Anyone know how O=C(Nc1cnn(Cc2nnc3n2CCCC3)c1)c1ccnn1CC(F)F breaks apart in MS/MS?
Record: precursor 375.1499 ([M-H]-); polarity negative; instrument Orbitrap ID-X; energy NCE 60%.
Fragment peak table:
**LARGE, > 30 %** 134.035
**MEDIUM, 5–30 %** 200.057, 171.031, 91.030, 84.025, 65.014
**SMALL, ≤ 5 %** 118.041, 67.030
